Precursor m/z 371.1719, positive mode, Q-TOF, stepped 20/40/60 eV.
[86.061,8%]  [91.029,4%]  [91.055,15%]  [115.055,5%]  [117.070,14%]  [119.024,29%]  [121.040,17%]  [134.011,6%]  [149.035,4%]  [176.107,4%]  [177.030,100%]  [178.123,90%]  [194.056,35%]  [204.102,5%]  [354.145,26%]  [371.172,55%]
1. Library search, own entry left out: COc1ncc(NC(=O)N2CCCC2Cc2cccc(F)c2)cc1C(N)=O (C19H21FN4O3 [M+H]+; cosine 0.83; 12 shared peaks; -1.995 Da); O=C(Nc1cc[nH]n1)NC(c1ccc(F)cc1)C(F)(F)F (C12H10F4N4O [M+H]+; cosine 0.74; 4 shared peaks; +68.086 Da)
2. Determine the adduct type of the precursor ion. [M+H]+
3. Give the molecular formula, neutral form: C19H22N4O4
4. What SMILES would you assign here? COc1ncc(NC(=O)N2CCOCC2Cc2ccccc2)cc1C(N)=O
